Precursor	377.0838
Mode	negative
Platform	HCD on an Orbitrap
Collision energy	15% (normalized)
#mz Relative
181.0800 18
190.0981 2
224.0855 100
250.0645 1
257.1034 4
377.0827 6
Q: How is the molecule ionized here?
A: [M-H]-
Q: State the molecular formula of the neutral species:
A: C17H19ClN4O2S
Q: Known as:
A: PROTO-1
Q: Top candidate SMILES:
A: CCN1CCc2c(sc(NC(=O)Nc3ccc(Cl)cc3)c2C(N)=O)C1
